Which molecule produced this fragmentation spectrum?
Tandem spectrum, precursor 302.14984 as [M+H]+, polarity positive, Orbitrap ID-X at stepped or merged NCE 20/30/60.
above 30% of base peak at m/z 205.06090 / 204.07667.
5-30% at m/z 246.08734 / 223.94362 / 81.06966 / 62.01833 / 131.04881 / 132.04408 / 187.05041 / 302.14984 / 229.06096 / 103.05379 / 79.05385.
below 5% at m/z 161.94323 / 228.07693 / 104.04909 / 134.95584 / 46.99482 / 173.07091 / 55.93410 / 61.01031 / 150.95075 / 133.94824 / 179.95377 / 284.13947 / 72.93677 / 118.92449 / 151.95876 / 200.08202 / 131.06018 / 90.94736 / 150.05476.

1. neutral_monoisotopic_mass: 301.1426
2. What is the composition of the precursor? C16H20N3O3+
3. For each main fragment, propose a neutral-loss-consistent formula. 246.08734 C12H12N3O3+; 204.07667 C10H10N3O2+; 81.06966 C6H9+
4. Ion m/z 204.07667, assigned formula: C10H10N3O2+
5. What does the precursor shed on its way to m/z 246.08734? C4H8
6. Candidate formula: C16H19N3O3
7. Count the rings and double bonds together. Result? 9
8. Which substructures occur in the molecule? amide, phenol, benzene ring, pyrazole
9. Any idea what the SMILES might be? CC1(C)CC(NC(=O)c2cc(-c3ccccc3O)n[nH]2)CO1
